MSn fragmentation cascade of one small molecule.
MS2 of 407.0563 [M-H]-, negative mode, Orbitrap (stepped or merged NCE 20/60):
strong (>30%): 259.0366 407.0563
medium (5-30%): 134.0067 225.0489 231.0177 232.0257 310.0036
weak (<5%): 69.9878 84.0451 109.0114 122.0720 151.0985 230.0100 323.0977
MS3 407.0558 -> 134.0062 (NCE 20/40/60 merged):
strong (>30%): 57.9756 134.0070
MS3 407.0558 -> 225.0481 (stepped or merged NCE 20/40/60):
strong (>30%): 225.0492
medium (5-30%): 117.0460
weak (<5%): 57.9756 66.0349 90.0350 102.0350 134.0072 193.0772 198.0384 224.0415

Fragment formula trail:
C18H19N2O3S3- -(C11H15NO3S2)-> C7H4NS-
Formula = C18H20N2O3S3
Smiles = CSc1ccccc1NS(=O)(=O)c1cc2c(s1)CCN(C(=O)C1CC1)C2
Name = 5-CYCLOPROPANECARBONYL-N-[2-(METHYLSULFANYL)PHENYL]-4H,5H,6H,7H-THIENO[3,2-C]PYRIDINE-2-SULFONAMIDE
